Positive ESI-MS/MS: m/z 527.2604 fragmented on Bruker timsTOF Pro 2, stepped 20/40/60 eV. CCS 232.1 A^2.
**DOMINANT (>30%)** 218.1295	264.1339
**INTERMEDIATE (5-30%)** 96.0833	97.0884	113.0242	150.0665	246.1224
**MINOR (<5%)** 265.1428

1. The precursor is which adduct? [2M+H]+
2. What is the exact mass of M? 263.1270
3. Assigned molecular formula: C13H17N3O3
4. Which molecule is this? 3-methyl-1-(6-methylpyridazine-3-carbonyl)piperidine-3-carboxylic acid
5. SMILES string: Cc1ccc(C(=O)N2CCCC(C)(C(=O)O)C2)nn1
